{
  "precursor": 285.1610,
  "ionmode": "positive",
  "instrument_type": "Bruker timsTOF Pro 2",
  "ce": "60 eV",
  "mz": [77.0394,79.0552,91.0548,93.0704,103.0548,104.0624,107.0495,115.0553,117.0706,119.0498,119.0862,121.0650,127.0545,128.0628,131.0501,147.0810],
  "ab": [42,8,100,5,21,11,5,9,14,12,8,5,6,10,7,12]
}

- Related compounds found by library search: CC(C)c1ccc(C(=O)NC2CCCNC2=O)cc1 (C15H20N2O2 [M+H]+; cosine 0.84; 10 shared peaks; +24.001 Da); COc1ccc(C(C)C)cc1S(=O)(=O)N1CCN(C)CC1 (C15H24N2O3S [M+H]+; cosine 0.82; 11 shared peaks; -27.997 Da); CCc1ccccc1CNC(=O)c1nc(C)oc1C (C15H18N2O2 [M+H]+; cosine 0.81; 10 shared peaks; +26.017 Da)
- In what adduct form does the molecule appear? [M+H]+
- Which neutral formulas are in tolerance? C15H25O3P (-1.4 ppm), C10H20N8S (+2.0 ppm), C17H20N2O2 (+4.4 ppm), C14H21F5 (-9.2 ppm); 25 CHNOPSFCl formulas within 10 ppm
- Best-fit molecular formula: C17H20N2O2
- Which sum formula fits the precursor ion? C17H21N2O2+
- Marker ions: 91.0548 = benzyl/tropylium, 77.0394 = phenyl
- Unsaturation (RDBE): 9
- SMILES: COc1cc2c(cc1CNCc1ccncc1)OC(C)C2
- Proper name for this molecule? [(5-methoxy-2-methyl-2,3-dihydro-1-benzofuran-6-yl)methyl][(pyridin-4-yl)methyl]amine
